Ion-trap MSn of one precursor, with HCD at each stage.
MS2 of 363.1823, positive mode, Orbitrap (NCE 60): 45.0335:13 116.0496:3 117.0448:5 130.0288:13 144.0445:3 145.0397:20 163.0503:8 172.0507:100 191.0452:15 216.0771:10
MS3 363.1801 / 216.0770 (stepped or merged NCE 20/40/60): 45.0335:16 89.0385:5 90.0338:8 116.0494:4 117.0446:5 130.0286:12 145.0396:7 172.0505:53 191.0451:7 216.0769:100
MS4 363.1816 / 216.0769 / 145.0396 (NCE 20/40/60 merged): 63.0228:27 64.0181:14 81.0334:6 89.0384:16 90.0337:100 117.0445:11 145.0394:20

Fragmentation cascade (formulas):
C21H23N4O2+, minus C10H13N gives C11H10N3O2+, minus C3H5NO gives C8H5N2O+
Q: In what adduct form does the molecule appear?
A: [M+H]+
Q: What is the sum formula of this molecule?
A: C21H22N4O2
Q: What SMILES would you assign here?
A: CCc1ccc(C2CNCCN2C(=O)c2n[nH]c(=O)c3ccccc23)cc1
